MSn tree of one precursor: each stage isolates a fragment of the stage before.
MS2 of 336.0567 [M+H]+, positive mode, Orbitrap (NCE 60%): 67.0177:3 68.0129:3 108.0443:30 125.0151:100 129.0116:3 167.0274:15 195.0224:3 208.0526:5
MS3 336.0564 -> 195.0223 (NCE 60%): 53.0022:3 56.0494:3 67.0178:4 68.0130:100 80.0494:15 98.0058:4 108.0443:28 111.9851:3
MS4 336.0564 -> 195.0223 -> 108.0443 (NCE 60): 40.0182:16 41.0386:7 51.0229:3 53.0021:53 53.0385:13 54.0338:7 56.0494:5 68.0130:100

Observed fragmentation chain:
C15H15ClN3O2S+ -(C7H8ClN)-> C8H7N2O2S+
1. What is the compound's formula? C15H14ClN3O2S
2. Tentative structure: O=C(CC1CSc2nccc(=O)n21)NCc1ccccc1Cl
